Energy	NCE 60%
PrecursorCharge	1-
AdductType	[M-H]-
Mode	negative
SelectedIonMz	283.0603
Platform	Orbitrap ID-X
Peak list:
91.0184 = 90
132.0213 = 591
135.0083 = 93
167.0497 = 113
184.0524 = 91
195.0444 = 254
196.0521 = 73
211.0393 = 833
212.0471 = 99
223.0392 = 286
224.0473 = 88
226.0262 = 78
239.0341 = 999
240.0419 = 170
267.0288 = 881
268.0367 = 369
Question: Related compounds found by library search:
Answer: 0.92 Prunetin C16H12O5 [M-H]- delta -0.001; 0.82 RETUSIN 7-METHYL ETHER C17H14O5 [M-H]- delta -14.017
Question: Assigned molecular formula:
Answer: C16H12O5
Question: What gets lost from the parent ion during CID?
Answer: CH3 (a methyl radical) to 268.0367
Question: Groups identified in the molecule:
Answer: phenol; methoxy; benzene ring
Question: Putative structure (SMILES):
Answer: COc1ccc(-c2coc3cc(O)cc(O)c3c2=O)cc1
Question: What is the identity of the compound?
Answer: biochanin A
